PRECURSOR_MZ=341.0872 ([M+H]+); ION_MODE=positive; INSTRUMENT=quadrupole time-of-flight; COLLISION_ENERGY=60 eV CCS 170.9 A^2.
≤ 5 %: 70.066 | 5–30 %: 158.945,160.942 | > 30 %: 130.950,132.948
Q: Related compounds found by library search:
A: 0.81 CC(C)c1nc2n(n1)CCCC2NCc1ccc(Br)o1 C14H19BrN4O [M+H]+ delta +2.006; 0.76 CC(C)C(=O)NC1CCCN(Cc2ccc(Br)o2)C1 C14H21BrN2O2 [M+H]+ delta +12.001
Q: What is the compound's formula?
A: C15H21BrN2O2
Q: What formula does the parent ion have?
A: C15H22BrN2O2+
Q: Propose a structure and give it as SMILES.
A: O=C(C1CCCC1)N1CCC(NCc2ccc(Br)o2)C1
Q: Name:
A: N-[(5-bromofuran-2-yl)methyl]-1-cyclopentanecarbonylpyrrolidin-3-amine
